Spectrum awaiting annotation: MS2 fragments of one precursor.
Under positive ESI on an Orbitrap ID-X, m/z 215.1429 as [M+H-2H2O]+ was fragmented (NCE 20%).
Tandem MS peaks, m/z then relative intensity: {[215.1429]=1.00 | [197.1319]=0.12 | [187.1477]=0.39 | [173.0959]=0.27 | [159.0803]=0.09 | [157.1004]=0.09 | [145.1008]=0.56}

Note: [M+H-2H2O]+ assumed; M = 215.1429 + 35.0139 = 250.1568 Da.
5 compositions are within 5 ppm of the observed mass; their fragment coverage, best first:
C15H22O3 -0.6 ppm, 100%
C9H23N4O2P +3.6 ppm, 43%
Under C15H22O3, m/z 187.1477 reads as C14H19+; under C9H23N4O2P it has no valid formula.
Most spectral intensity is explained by C15H22O3; it sits at -0.6 ppm with RDBE 5.
Going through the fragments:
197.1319 C15H17+, loss of water (H2O)
187.1477 C14H19+, loss of carbon monoxide (CO)
173.0959 C12H13O+, loss of C3H6
159.0803 C11H11O+, loss of C4H8
157.1004 C12H13+, loss of C3H6O
145.1008 C11H13+, loss of C4H6O
Name: Procurcumadiol; Formula: C15H22O3; SMILES: CC1=CC(=O)C(=C(C)C)CC2(O)C1CCC2(C)O
NP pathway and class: Terpenoids; Sesquiterpenoids; Guaiane sesquiterpenoids
Which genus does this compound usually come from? Curcuma
